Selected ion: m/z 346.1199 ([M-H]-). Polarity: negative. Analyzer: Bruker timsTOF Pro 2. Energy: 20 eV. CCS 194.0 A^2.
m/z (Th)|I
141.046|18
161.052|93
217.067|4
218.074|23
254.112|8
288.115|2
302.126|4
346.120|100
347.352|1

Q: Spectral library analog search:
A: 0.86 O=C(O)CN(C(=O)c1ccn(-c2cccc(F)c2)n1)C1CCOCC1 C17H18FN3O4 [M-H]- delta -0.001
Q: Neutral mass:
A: 347.1281
Q: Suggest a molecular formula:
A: C17H18FN3O4
Q: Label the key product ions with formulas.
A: 218.074 C11H9FN3O-; 161.052 C9H6FN2-; 141.046 C9H5N2-
Q: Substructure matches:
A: carboxylic acid; amide; benzene ring; pyrazole; aryl fluoride
Q: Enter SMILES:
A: O=C(O)CN(C(=O)c1ccn(-c2ccccc2F)n1)C1CCOCC1
